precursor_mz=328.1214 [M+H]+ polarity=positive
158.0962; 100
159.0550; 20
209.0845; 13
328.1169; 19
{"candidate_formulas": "C18H18ClN3O (+0.9 ppm), C8H16ClF2N9O (+2.1 ppm), C15H19ClFN3O2 (-2.6 ppm), C9H22N5O4PS (+3.4 ppm), C16H23ClNO2P (-4.2 ppm); 25 CHNOPSFCl formulas within 5 ppm", "formula": "C18H18ClN3O", "fragments": "158.0962 C11H12N+", "smiles": "Cc1cc2cc(CNC(=O)Nc3ccc(Cl)cc3)ccc2n1C", "instrument": "Orbitrap ID-X", "collision_energy": "NCE 20"}
